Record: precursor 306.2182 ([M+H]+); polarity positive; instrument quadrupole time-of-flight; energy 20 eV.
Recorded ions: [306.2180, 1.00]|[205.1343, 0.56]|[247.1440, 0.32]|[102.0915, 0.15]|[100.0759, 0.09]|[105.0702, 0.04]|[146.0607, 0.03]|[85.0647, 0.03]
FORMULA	C17H27N3O2
SMILES	CCN(C)Cc1cccc(CNC(=O)NCC2CCCO2)c1
